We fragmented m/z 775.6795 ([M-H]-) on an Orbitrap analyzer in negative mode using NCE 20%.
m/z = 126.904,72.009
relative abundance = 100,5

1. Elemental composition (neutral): C15H11I4NO4
2. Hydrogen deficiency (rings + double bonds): 9
3. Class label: Organic acids and derivatives > Carboxylic acids and derivatives > Amino acids, peptides, and analogues
4. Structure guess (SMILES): NC(Cc1cc(I)c(Oc2cc(I)c(O)c(I)c2)c(I)c1)C(=O)O
5. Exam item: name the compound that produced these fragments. L-thyroxine
6. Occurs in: Homo sapiens
